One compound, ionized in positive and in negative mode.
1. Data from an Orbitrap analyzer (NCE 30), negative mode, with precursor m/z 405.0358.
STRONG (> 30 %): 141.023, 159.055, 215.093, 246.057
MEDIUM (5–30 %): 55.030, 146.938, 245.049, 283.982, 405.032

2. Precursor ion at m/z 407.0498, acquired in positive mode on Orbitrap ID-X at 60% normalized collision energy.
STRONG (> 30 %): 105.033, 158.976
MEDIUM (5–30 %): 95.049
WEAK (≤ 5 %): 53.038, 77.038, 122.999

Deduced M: 406.0431 from 405.0358 as [M-H]-, 406.0425 from 407.0498 as [M+H]+.
Question: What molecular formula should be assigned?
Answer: C18H16Cl2N4OS
Question: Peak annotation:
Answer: from the [M+H]+ precursor, 158.976 C7H5Cl2+, 105.033 C7H5O+, 77.038 C6H5+
Question: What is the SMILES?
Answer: Cn1c(CNC(=O)c2ccccc2)nnc1SCc1ccc(Cl)c(Cl)c1
Question: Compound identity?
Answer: N-({5-[(3,4-dichlorobenzyl)sulfanyl]-4-methyl-4H-1,2,4-triazol-3-yl}methyl)benzamide
